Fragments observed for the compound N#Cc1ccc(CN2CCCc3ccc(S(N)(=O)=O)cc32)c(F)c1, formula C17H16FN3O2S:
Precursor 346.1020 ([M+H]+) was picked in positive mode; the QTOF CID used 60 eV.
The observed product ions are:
- Tall, >30%: 211.054 [C9H11N2O2S+]; 130.066 [C9H8N+]; 131.073 [C9H9N+]
- Medium, 5-30%: 117.058; 132.081 [C9H10N+]; 129.058 [C9H7N+]; 134.040 [C8H5FN+]
- Short, <5%: 147.092
Ion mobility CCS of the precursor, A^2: 179.2
